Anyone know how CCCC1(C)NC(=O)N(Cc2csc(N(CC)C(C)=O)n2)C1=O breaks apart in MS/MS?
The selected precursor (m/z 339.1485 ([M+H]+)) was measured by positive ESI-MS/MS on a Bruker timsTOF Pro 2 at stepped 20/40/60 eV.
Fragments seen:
mz | int
69.0448 | 4
70.9951 | 4
73.0109 | 4
86.0060 | 7
86.0965 | 5
113.0172 | 15
114.0376 | 10
141.0488 | 100
143.0450 | 6
297.1385 | 76
339.1491 | 80
